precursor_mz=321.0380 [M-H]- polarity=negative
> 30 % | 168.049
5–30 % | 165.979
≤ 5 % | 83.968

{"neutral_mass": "322.0446", "formula": "C14H14N2O3S2", "fragments": "165.979 C7H4NS2-", "smiles": "O=C(O)C1CCN(C(=O)c2csc(-c3cccs3)n2)CC1", "instrument": "Bruker timsTOF Pro 2", "collision_energy": "40 eV", "ccs": "184.1"}
